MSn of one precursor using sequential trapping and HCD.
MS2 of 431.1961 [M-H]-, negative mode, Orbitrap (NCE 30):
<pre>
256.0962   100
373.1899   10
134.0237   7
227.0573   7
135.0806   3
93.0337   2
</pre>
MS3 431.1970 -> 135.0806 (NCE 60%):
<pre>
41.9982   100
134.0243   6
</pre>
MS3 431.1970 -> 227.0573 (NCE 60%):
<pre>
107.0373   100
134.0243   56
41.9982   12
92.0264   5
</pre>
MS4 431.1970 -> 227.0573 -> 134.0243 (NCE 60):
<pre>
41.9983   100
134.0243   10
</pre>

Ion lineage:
C26H27N2O4- -(C13H18NO)-> C13H9NO3- -(C6H5O)-> C7H4NO2-
Formula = C26H28N2O4
Smiles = c1cccc(NC(=O)COc2ccc(C(=O)Nc3ccccc3OCC)cc2)c1C(C)C
